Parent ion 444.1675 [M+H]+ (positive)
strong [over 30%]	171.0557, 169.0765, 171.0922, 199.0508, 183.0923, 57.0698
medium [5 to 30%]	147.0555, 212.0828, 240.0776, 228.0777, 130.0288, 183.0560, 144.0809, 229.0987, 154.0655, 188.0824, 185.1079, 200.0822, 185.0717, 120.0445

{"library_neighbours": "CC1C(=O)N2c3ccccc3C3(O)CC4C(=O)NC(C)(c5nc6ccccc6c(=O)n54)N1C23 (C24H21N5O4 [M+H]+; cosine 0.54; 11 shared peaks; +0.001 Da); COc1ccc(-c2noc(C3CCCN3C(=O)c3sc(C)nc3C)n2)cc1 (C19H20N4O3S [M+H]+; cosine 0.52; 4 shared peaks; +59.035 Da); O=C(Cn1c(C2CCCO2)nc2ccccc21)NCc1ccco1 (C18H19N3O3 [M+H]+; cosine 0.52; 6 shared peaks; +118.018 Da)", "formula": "C24H21N5O4", "fragments": "199.0508 C11H7N2O2+; 183.0923 C12H11N2+; 171.0922 C11H11N2+; 171.0557 C10H7N2O+; 169.0765 C11H9N2+", "np_class": "Alkaloids > Anthranilic acid alkaloids > Quinazoline alkaloids", "name": "Cottoquinazoline F", "smiles": "CC1NC2N(C1=O)c1ccccc1C21CC2C(=O)N(C)C(O1)c1nc3ccccc3c(=O)n12", "instrument": "Orbitrap ID-X", "collision_energy": "NCE 60"}
